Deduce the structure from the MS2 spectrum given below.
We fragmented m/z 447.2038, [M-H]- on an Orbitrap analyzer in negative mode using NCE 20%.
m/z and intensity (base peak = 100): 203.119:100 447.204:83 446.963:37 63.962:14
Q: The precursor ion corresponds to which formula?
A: C25H27N4O4-
Q: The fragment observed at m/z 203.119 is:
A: C12H15N2O-
Q: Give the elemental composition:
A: C25H28N4O4
Q: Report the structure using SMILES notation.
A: c1(CCCC(=O)Nc2ccc(C(=O)N3CCCCC3)cc2)nc(-c2ccccc2OC)no1
